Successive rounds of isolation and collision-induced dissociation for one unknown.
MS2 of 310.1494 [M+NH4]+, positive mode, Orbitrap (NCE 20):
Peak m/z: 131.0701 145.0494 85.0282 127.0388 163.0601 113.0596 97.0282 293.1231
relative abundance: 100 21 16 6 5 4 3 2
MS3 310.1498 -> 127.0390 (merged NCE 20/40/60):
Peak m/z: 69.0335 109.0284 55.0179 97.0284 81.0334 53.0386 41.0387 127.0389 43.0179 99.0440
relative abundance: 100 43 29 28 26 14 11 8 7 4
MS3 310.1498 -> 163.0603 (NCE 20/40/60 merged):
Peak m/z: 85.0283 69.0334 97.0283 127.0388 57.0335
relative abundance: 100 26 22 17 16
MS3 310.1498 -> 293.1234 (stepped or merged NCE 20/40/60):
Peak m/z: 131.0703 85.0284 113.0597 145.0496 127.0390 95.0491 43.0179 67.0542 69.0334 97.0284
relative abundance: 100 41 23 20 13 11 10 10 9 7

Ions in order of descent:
C12H24NO8+ -(C6H17NO5)-> C6H7O3+
C12H24NO8+ -(C6H13NO3)-> C6H11O5+
C12H24NO8+ -(H3N)-> C12H21O8+
{"formula": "C12H20O8", "class": "Fatty acyl glycosides", "name": "Pantoyl lactone glucoside", "smiles": "CC1(C)COC(=O)C1OC1OC(CO)C(O)C(O)C1O"}
